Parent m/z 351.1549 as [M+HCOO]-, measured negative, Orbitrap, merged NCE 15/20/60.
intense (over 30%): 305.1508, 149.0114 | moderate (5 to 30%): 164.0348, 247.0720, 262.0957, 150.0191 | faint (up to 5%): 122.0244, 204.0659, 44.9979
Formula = C16H22N2O4
Smiles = COc1cc(NC(=O)C2CCCC(=O)N2)ccc1OC(C)C
